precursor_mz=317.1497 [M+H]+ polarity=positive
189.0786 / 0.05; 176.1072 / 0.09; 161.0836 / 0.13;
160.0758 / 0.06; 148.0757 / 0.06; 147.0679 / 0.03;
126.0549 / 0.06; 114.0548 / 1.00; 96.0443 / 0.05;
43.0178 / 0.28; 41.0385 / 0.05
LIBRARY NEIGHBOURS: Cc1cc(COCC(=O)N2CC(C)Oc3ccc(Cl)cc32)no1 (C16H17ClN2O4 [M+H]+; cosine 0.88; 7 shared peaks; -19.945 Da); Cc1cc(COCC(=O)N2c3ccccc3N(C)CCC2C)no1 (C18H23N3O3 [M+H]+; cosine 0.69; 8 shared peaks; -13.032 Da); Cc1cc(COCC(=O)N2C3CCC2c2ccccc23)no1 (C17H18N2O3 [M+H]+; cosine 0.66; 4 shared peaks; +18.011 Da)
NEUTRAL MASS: 316.1423
CANDIDATE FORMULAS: C17H20N2O4 (+0.4 ppm), C17H26ClFS (-1.1 ppm), C14H21FN2O5 (-3.2 ppm); 23 CHNOPSFCl formulas within 5 ppm
FORMULA: C17H20N2O4
PRECURSOR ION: C17H21N2O4+
SMILES: COc1cccc2c1N(C(=O)COCc1cc(C)on1)CCC2
INSTRUMENT: Orbitrap ID-X
COLLISION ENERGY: NCE 60%
